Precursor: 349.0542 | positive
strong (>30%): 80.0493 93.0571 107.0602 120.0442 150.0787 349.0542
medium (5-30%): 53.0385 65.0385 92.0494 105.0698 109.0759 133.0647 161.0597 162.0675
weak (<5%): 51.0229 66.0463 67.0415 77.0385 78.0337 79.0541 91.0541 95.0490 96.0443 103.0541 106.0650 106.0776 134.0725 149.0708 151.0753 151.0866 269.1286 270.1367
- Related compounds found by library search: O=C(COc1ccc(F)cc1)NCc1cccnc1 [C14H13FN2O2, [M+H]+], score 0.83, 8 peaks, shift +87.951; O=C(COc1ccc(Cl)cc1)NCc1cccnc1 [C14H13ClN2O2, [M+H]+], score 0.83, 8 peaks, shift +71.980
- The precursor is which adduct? [M+H]+
- From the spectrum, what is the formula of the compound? C16H17BrN2O2
- Elemental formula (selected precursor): C16H18BrN2O2+
- Which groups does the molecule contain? amide; benzene ring; pyridine; aryl bromide
- Candidate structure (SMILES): Cc1cc(C)c(OCC(=O)NCc2cccnc2)c(Br)c1
- What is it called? 2-(2-bromo-4,6-dimethylphenoxy)-N-(pyridin-3-ylmethyl)acetamide
- Instrument: Orbitrap ID-X, MSn scans merged into one pseudo-MS2
- CE: NCE 20/30/40/60 merged
